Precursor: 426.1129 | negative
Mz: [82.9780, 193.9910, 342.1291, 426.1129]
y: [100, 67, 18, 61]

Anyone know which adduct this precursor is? [M-H]-. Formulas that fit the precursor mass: C19H23F2N3O2S2 (+0.5 ppm), C13H23ClF5N5OS (-7.1 ppm), C13H21F3N7O2PS (+8.1 ppm), C11H27Cl2N5O8 (-8.2 ppm), C14H22FN3O11 (-8.6 ppm); 217 CHNOPSFCl formulas within 10 ppm. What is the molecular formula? C19H23F2N3O2S2. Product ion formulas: 342.1291 C18H20N3O2S-; 193.9910 C6H6F2NS2-; 82.9780 CHF2S-. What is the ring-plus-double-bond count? 9. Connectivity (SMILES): Cc1nc(SC(F)F)sc1CC(=O)NC(CN1CCOCC1)c1ccccc1. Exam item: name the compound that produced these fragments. 2-{2-[(difluoromethyl)sulfanyl]-4-methyl-1,3-thiazol-5-yl}-N-[2-(morpholin-4-yl)-1-phenylethyl]acetamide. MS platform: Bruker timsTOF Pro 2. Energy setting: 20 eV. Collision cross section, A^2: 208.8.
